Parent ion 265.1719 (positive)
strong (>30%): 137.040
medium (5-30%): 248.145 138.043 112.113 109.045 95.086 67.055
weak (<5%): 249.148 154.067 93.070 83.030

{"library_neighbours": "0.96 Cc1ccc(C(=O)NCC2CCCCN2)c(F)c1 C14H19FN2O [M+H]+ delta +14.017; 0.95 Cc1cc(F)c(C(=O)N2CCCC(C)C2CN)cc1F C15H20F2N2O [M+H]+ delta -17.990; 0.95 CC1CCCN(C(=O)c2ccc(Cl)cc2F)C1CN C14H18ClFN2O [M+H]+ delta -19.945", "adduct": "[M+H]+", "neutral_mass": "264.1638", "candidate_formulas": "C17H25Cl (+0.5 ppm), C15H21FN2O (+3.1 ppm), C18H20N2 (+7.5 ppm), C12H25FN2OS (-9.6 ppm); 10 CHNOPSFCl formulas within 10 ppm", "formula": "C15H21FN2O", "fragments": "137.040 C8H6FO+; 109.045 C7H6F+; 95.086 C7H11+", "diagnostic_ions": "109.045 = fluorobenzyl", "smiles": "Cc1ccc(F)c(C(=O)N2CCCC(C)C2CN)c1", "instrument": "Bruker timsTOF Pro 2", "collision_energy": "40 eV", "ccs": "164.5"}
